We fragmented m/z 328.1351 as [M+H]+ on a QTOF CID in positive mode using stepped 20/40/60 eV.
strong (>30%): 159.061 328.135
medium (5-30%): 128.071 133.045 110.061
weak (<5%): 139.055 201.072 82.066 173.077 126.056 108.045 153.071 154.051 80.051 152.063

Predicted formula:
C19H18FNO3
Elucidated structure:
O=C(O)C1C2CN(C(=O)CCc3ccc(F)c4ccccc34)CC21
